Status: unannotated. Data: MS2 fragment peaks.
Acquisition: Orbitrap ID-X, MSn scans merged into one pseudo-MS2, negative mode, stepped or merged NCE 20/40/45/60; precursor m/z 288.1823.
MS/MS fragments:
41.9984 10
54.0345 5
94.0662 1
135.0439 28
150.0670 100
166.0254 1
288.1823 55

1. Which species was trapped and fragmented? [M-H]-
2. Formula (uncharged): C15H23N5O
3. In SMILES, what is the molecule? CCc1[nH]nc(NC(=O)c2cc(C(C)(C)C)nn2C)c1C
